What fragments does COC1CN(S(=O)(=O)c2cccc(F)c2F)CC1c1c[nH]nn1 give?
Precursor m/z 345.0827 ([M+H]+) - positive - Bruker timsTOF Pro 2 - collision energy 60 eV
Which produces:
Faint (up to 5%)	78.0344
Moderate (5 to 30%)	135.0668 [C6H7N4+]; 141.0268; 79.0424
Intense (over 30%)	107.0610; 80.0501; 113.0203 [C6H3F2+]
Ion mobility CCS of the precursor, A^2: 172.9
